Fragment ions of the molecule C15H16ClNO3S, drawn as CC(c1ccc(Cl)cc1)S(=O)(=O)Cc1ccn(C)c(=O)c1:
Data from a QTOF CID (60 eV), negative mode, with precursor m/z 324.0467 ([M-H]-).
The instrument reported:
92.051:5[C6H6N-] 93.034:4[C6H5O-] 106.029:3[C6H4NO-] 106.045:3 107.036:33[C6H5NO-] 107.040:17 120.044:3[C7H6NO-] 121.053:100[C7H7NO-] 122.061:19[C7H8NO-] 184.010:4
